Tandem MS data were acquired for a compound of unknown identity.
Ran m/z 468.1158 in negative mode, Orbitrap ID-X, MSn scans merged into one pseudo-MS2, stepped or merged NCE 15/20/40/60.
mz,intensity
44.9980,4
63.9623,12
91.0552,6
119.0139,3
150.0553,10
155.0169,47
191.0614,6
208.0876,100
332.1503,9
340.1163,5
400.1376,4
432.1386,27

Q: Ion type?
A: [M+Cl]-
Q: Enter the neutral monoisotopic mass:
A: 433.1460
Q: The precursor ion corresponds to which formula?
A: C24H23ClN3O3S-
Q: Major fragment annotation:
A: 432.1386 C24H22N3O3S-, 208.0876 C13H10N3-, 191.0614 C13H7N2-, 155.0169 C7H7O2S-, 91.0552 C7H7-, 63.9623 O2S-
Q: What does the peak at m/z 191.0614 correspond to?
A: C13H7N2-
Q: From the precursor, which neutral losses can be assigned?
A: ClH (hydrogen chloride) to 432.1386
Q: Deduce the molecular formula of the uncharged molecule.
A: C24H23N3O3S
Q: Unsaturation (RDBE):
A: 15
Q: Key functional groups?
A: amide; sulfone; benzene ring; imidazole
Q: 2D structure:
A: Cc1ccc(S(=O)(=O)CCCC(=O)Nc2ccccc2-c2nc3ccccc3[nH]2)cc1
